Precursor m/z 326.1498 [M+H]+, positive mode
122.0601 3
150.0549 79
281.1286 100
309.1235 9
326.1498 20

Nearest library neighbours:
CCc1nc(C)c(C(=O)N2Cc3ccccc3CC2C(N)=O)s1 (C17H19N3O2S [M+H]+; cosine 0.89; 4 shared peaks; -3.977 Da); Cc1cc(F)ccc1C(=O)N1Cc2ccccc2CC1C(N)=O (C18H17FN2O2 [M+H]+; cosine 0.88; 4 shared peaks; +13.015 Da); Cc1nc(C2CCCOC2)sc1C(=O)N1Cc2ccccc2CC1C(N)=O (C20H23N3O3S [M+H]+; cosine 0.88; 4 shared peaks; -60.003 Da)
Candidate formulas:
C10H20F5N3O3 (+0.1 ppm), C18H19N3O3 (-0.4 ppm), C14H23F3NO2P (+2.1 ppm), C11H25ClN5O2P (-2.8 ppm); 18 CHNOPSFCl formulas within 5 ppm
Formula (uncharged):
C18H19N3O3
Which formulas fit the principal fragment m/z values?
309.1235 C18H17N2O3+, 281.1286 C17H17N2O2+, 150.0549 C8H8NO2+
In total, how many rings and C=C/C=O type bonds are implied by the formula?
11
2D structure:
Cc1nc(C2CC2)oc1C(=O)N1Cc2ccccc2CC1C(N)=O
Instrument:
Orbitrap ID-X
Which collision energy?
NCE 20
